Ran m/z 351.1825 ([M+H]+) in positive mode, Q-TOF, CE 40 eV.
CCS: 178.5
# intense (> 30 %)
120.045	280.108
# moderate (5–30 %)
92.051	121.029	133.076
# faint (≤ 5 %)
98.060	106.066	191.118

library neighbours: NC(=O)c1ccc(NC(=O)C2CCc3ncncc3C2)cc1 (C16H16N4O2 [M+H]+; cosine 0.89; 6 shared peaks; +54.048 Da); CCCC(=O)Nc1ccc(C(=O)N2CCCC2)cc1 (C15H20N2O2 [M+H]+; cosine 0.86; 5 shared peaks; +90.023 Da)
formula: C20H22N4O2
rdbe: 12
smiles: O=C(Nc1ccc(C(=O)N2CCCC2)cc1)C1CCc2ncncc2C1
